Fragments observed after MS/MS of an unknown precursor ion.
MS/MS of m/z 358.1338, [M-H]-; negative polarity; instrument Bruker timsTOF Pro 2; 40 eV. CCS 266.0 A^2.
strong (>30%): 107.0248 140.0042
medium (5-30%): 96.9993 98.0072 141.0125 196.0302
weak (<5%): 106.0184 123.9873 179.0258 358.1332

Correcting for [M-H]-, the parent compound comes out at 358.1338 + 1.0073 = 359.1411 Da.
formula_candidates=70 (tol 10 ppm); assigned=C17H21N5O2S; error=-1.4 ppm; rdbe=10
Fragment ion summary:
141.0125 C5H5N2OS-, loss of C12H15N3O
98.0072 C4H4NS-, loss of C13H16N4O2
96.9993 C4H3NS-, loss of C13H17N4O2
Match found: C17H21N5O2S / c1nc(CC)nc2c1CCN(C(C)C(=O)Nc1sccc1C(N)=O)C2
